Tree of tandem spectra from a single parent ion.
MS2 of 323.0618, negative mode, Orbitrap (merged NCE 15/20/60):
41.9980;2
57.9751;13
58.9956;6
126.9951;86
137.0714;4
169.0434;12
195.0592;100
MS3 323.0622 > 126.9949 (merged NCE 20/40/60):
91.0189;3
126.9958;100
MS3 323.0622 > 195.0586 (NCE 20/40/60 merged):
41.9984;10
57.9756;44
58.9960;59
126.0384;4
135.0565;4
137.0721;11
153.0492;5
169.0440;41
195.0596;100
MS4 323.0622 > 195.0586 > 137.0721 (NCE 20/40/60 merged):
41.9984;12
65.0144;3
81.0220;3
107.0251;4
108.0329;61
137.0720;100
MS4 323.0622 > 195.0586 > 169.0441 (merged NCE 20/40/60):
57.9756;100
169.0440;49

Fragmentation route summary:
C15H16ClN2O2S- -(C9H12N2OS)-> C6H4ClO-
1. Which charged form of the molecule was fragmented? [M-H]-
2. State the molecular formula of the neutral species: C15H17ClN2O2S
3. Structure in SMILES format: CCCc1cc(=O)nc(SCCOc2ccc(Cl)cc2)[nH]1
